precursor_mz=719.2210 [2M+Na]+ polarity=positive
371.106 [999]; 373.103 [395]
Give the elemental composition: C17H18ClFN4O. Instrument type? Bruker timsTOF Pro 2. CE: 20/40/60 eV combined. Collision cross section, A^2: 246.4.
